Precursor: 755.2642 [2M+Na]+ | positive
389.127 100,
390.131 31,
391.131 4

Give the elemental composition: C21H19FN2O3. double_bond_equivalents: 13. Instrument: Bruker timsTOF Pro 2. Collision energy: 40 eV. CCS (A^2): 286.4.
